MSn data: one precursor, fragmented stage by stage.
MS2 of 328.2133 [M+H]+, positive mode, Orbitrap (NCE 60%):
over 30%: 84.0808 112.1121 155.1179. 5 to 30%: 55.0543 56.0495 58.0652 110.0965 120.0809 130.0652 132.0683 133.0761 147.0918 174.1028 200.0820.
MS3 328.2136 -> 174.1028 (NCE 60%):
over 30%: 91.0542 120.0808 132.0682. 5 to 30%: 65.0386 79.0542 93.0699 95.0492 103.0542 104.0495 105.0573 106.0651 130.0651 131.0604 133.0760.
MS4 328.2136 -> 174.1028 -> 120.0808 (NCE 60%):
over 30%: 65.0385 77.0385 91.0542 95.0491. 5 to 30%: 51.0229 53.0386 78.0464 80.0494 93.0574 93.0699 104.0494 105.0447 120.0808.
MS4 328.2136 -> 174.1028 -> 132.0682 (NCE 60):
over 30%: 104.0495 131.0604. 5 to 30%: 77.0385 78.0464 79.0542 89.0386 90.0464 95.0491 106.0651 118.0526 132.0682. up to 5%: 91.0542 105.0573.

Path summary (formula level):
C18H26N5O+ -(C8H14N2O)-> C10H12N3+ -(C2H2N2)-> C8H10N+
C18H26N5O+ -(C8H14N2O)-> C10H12N3+ -(C2H4N)-> C8H8N2+
Give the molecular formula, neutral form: C18H25N5O. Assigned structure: c1(NC(=O)NC2CCN(CC)CC2)ccnn1-c1ccccc1C. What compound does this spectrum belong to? 1-(1-ethylpiperidin-4-yl)-3-[1-(2-methylphenyl)-1H-pyrazol-5-yl]urea.
